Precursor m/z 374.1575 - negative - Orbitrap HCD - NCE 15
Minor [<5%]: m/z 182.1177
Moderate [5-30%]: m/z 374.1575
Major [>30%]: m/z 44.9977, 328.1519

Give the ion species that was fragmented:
[M+HCOO]-
What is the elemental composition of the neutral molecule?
C17H22F3NO2
What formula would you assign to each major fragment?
328.1519 C17H21F3NO2-
RDBE:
6
Translate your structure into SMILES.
O=C(CC1CCCCC1)NCC(O)c1ccc(C(F)(F)F)cc1
